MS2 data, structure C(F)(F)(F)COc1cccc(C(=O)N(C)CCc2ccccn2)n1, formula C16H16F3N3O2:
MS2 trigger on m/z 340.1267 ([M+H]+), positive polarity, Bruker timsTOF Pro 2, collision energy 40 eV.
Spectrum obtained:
106.065 999
176.032 166
78.034 53
204.027 37
217.059 30
CCS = 174.1
